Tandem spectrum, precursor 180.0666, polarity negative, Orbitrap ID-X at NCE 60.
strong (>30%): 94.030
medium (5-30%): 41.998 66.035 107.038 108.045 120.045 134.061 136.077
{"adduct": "[M-H]-", "neutral_mass": "181.0739", "candidate_formulas": "C9H11NO3 (-0.1 ppm), C7H13F2NS (+1.1 ppm), C4H12ClN5O (+4.6 ppm)", "formula": "C9H11NO3", "precursor_ion": "C9H10NO3-", "fragments": "136.077 C8H10NO-; 134.061 C8H8NO-; 108.045 C6H6NO-; 107.038 C6H5NO-; 94.030 C5H4NO-", "smiles": "CC(C)c1ccc(C(=O)O)c(=O)[nH]1"}
